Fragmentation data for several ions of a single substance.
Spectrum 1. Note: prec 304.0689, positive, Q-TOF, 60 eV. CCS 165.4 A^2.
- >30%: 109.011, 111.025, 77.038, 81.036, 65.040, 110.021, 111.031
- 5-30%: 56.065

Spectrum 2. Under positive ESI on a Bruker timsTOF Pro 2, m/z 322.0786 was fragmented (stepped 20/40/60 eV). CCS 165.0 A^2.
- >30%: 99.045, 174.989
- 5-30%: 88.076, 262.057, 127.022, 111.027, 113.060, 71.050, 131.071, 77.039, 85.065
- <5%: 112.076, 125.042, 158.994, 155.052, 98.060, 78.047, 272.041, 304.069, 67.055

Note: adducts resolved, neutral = 321.0722 from 304.0689 as [M+H-H2O]+, 321.0713 from 322.0786 as [M+H]+.
Formula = C12H19NO5S2
Fragments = from the [M+H-H2O]+ precursor, 111.025 C6H7S+; 109.011 C6H5S+
Smiles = COCC(C)(CC(=O)O)NS(=O)(=O)c1sc(C)cc1C
